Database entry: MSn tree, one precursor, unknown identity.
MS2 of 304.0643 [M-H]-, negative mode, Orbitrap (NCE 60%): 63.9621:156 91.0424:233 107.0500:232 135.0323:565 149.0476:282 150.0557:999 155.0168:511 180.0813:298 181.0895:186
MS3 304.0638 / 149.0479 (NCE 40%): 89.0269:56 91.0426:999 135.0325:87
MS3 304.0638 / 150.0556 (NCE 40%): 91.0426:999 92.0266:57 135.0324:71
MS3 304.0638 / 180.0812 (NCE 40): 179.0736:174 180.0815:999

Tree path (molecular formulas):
C15H14NO4S-, minus C7H7O2S gives C8H7NO2-
C15H14NO4S-, minus C7H6O2S gives C8H8NO2-
Neutral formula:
C15H15NO4S
What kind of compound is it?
Benzene and substituted derivatives / Toluenes
Compound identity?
MSAB
Top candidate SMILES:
COC(=O)c1cccc(NS(=O)(=O)c2ccc(C)cc2)c1
